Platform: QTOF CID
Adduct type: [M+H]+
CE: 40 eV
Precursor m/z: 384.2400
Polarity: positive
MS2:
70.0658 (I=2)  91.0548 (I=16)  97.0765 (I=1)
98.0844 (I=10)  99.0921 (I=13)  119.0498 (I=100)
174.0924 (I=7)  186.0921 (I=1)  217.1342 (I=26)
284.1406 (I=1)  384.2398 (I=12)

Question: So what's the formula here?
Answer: C21H29N5O2
Question: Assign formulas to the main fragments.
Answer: 217.1342 C13H17N2O+, 174.0924 C11H12NO+, 119.0498 C8H7O+, 99.0921 C5H11N2+, 98.0844 C5H10N2+, 91.0548 C7H7+
Question: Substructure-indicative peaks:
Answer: 91.0548 = benzyl/tropylium
Question: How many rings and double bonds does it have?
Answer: 10
Question: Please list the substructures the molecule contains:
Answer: amide; tertiary amine; benzene ring; piperidine; piperazine
Question: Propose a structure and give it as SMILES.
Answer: Cc1noc(C2CCN(C(=O)c3cccc(CN4CCN(C)CC4)c3)CC2)n1
